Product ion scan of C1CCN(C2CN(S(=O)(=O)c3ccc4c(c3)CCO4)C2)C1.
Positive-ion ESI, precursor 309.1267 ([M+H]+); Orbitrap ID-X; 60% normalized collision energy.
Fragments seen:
strong (>30%): 84.0805 [C5H10N+] 110.0962 [C7H12N+] 135.0439 147.0552 183.0112 [C8H7O3S+]
medium (5-30%): 56.0492 [C3H6N+] 91.0540 [C7H7+] 97.0883 [C6H11N+] 98.0961 [C6H12N+] 119.0490 [C8H7O+] 137.0596
weak (<5%): 42.0336 [C2H4N+] 55.0540 [C4H7+] 69.0570 [C4H7N+] 70.0647 [C4H8N+] 96.0805 [C6H10N+] 125.1070 [C7H13N2+]
